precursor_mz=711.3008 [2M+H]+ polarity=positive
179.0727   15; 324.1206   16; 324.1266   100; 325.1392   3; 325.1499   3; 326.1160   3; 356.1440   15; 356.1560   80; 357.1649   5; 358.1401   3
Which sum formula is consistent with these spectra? C17H25NO5S
Can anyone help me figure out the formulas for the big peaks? 324.1266 C16H22NO4S+
Rings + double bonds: 6
Substructures: ester; methoxy; sulfonamide; benzene ring
Predicted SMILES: COC(=O)c1cc(CNS(=O)(=O)CC2CCCCC2)ccc1OC
MS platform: Bruker timsTOF Pro 2
Collision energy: 20 eV
Collision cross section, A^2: 255.8
